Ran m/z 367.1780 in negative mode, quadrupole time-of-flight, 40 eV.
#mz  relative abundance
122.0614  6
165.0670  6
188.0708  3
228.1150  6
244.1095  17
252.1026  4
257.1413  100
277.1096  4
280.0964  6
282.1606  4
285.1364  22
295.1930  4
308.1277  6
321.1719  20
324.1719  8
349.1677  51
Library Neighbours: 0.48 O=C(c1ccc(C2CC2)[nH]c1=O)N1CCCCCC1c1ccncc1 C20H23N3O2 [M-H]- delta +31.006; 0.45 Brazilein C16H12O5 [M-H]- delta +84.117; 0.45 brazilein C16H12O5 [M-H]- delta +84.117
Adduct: [M-H]-
Formula: C20H24N4O3
Fragments: 349.1677 C20H21N4O2-; 285.1364 C15H17N4O2-; 257.1413 C14H17N4O-
Smiles: NC(=O)c1ccc(NC(=O)c2coc(CC3CC3)n2)cc1N1CCCCC1
